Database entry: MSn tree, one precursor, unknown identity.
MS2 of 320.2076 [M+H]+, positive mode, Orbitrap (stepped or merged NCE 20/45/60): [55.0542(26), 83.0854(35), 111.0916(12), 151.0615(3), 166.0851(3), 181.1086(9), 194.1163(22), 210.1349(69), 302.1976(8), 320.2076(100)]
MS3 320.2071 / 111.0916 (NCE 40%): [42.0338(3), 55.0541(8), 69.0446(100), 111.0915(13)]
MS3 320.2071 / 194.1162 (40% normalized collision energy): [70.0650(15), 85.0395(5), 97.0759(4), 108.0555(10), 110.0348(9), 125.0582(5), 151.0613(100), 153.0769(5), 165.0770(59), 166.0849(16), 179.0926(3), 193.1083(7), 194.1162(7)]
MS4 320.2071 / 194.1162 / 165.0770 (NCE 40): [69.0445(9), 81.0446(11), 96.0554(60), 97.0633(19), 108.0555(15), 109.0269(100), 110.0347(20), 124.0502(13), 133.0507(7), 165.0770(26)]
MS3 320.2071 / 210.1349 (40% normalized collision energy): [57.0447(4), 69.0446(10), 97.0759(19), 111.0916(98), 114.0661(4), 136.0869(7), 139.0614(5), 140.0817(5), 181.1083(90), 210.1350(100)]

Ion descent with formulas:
C16H26N5O2+, minus C7H12NO gives C9H14N4O+, minus C2H5 gives C7H9N4O+
C16H26N5O2+, minus C7H10O gives C9H16N5O+
Question: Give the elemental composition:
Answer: C16H25N5O2
Question: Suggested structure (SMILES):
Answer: O=C(NCc1nc(OC)nc(N2CCCC2)n1)C1CCCCC1
